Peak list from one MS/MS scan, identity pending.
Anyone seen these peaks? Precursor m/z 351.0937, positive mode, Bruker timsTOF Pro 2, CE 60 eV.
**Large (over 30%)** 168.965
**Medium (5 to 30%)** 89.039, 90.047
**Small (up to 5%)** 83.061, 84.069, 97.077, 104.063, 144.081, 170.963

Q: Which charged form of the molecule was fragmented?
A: [M+H]+
Q: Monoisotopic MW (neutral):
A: 350.0855
Q: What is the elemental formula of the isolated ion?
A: C14H20BrN6+
Q: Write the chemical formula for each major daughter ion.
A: 168.965 C7H6Br+, 90.047 C7H6+, 89.039 C7H5+
Q: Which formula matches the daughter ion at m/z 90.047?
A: C7H6+
Q: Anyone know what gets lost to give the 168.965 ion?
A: C7H14N6
Q: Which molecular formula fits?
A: C14H19BrN6
Q: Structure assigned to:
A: 1-[(4-bromophenyl)methyl]-4-[(2-methyl-2H-1,2,3,4-tetrazol-5-yl)methyl]piperazine
Q: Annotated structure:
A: Cn1nnc(CN2CCN(Cc3ccc(Br)cc3)CC2)n1
